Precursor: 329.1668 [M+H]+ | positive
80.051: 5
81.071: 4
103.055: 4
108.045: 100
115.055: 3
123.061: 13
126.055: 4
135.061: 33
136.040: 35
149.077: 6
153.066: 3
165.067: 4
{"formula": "C19H21FN2O2", "fragments": "165.067 C8H9N2O2+; 149.077 C10H10F+; 136.040 C7H6NO2+; 135.061 C9H8F+; 123.061 C8H8F+; 108.045 C6H6NO+; 81.071 C6H9+", "name": "6-{2-[(3-fluorophenyl)methyl]-2-methylpyrrolidine-1-carbonyl}-4-methylpyridin-2-ol", "smiles": "c1cc(F)cc(CC2(C)CCCN2C(=O)c2cc(C)cc(O)n2)c1", "instrument": "Bruker timsTOF Pro 2", "collision_energy": "40 eV", "ccs": "175.6"}
